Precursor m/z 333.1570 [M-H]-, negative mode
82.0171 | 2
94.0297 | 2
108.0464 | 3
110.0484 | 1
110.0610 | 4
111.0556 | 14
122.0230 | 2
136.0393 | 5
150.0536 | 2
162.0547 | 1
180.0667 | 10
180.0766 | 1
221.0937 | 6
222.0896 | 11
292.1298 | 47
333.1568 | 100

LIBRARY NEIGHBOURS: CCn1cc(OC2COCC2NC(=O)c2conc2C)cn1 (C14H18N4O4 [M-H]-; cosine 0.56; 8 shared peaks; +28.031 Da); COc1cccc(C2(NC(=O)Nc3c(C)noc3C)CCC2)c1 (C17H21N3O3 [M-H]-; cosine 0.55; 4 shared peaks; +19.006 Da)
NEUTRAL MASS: 334.1641
CANDIDATE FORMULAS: C16H22N4O4 (+0.5 ppm), C13H26ClF3N2O2 (+2.4 ppm), C10H23N8O3P (+3.6 ppm), C10H24F2N4O6 (-6.3 ppm), C14H21F3N4O2 (+7.8 ppm); 34 CHNOPSFCl formulas within 10 ppm
FORMULA: C16H22N4O4
FRAGMENTS: 222.0896 C10H12N3O3-; 180.0667 C9H10NO3-; 111.0556 C5H7N2O-
SMILES: CCn1cc(OC2COCC2NC(=O)Cc2c(C)noc2C)cn1
INSTRUMENT: Bruker timsTOF Pro 2
COLLISION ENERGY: 20/40/60 eV combined
CCS: 186.6
